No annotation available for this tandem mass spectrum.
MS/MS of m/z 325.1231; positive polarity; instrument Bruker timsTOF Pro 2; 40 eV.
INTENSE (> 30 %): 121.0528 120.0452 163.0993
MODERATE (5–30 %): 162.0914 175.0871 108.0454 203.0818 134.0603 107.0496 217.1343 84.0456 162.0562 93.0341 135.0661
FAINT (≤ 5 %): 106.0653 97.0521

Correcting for [M+H]+, the parent compound comes out at 325.1231 - 1.0073 = 324.1158 Da.
Got 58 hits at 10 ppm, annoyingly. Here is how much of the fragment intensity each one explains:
C15H18ClFN4O +1.6 ppm, 100%
C14H18FN4O2P +2.1 ppm, 100%
C13H14F2N6O2 +3.7 ppm, 100%
C15H20N2O4S +4.5 ppm, 100%
Fragment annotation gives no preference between C15H20N2O4S and C13H14F2N6O2; C15H20N2O4S is the formula (+4.5 ppm, RDBE 7).
Subformula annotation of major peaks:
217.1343 C13H17N2O+, loss of C2H4O3S
203.0818 C11H11N2O2+, loss of C4H10O2S
175.0871 C10H11N2O+, loss of C5H10O3S
163.0993 C10H13NO+, loss of C5H8NO3S
162.0914 C10H12NO+, loss of C5H9NO3S
107.0496 C7H7O+, loss of C8H14N2O3S
84.0456 C4H6NO+, loss of C11H15NO3S
The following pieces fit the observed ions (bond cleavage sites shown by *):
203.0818 *Oc1ccc(N(*)Cc2cc(C)no2)cc1
163.0993 *CN(*)c1ccc(OCCC)cc1
162.0914 *CN(*)c1ccc(OCCC)cc1
107.0496 *COc1ccc(*)cc1
Result: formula C15H20N2O4S, SMILES CCCOc1ccc(N(Cc2cc(C)no2)S(C)(=O)=O)cc1
